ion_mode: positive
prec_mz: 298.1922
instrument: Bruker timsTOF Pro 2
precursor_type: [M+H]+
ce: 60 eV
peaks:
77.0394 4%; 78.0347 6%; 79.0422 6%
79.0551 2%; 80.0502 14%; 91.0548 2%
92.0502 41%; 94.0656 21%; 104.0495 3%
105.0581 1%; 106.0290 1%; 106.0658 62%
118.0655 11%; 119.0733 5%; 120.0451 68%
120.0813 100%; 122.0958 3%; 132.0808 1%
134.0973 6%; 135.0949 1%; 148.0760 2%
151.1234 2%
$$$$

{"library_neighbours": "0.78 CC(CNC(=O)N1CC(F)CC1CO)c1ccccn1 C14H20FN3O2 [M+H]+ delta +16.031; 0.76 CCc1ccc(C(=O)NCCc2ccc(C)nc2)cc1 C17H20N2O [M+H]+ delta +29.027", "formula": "C18H23N3O", "fragments": "120.0813 C8H10N+; 120.0451 C7H6NO+; 106.0658 C7H8N+", "rdbe": "9", "groups": "amide, pyridine", "smiles": "CC(C)(CNC(=O)c1cc[nH]c1C1CCC1)c1cccnc1"}
